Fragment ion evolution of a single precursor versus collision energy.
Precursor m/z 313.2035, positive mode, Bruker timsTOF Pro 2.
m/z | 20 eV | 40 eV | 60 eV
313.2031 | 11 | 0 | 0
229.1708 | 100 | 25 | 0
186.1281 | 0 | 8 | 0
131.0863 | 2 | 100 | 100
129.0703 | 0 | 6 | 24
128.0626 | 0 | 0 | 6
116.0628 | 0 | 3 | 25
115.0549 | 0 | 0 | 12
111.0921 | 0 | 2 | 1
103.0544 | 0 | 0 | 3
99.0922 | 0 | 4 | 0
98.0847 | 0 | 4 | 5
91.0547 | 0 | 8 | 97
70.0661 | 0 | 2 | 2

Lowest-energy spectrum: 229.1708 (C15H21N2+) on top. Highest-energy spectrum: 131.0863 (C10H11+) on top.
What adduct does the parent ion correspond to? [M+H]+
Annotate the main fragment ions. 229.1708 C15H21N2+, 131.0863 C10H11+, 129.0703 C10H9+, 116.0628 C9H8+, 115.0549 C9H7+, 91.0547 C7H7+
Formula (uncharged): C18H24N4O
Propose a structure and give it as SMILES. Cc1noc(C2CN(CC3CCc4ccccc43)CCN2C)n1
